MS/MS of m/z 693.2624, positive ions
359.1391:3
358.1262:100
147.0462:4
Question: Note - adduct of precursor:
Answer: [2M+Na]+
Question: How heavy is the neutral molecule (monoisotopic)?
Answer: 335.1367
Question: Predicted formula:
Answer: C15H23F2NO3S
Question: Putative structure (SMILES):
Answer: FC(F)CN(CCO)S(=O)(=O)c1c(C)c(C)c(C)c(C)c1C
Question: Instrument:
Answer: Bruker timsTOF Pro 2
Question: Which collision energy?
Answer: 60 eV
Question: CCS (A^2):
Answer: 257.7
